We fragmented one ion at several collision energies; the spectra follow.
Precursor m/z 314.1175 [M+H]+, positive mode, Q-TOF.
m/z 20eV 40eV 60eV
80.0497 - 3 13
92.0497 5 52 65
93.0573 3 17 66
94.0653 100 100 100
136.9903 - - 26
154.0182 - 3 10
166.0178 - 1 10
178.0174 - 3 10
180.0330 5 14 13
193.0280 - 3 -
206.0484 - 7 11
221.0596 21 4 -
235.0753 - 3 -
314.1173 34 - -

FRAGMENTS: 221.0596 C10H10ClN4+, 206.0484 C10H9ClN3+, 180.0330 C8H7ClN3+, 166.0178 C7H5ClN3+, 136.9903 C6H2ClN2+, 94.0653 C6H8N+, 93.0573 C6H7N+, 92.0497 C6H6N+
FORMULA: C16H16ClN5
SMILES: N#Cc1cnc(N2CCN(Cc3cccnc3)CC2)c(Cl)c1
